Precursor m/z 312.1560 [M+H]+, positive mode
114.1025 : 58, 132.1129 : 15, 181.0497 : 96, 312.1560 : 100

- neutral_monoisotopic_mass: 311.1481
- Formula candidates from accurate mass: C15H25N3S2 (-0.9 ppm), C7H18F5N7O (-1.9 ppm), C14H21N3O5 (+1.9 ppm), C12H23F2N3O2S (+2.6 ppm), C17H20F3NO (-3.1 ppm); 16 CHNOPSFCl formulas within 5 ppm
- Composition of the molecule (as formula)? C14H21N3O5
- What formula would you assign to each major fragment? 181.0497 C9H9O4+; 132.1129 C5H14N3O+; 114.1025 C5H12N3+
- Chemical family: Benzene and substituted derivatives / Benzoic acids and derivatives
- What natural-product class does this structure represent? Shikimates and Phenylpropanoids / Phenolic acids (C6-C1) / Simple phenolic acids
- Structural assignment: COc1cc(C(=O)OCCCCN=C(N)N)cc(OC)c1O
- Which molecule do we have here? Leonurine
- Give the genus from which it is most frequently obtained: Leonurus
- MS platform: Orbitrap ID-X
- Energy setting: 20% (normalized)
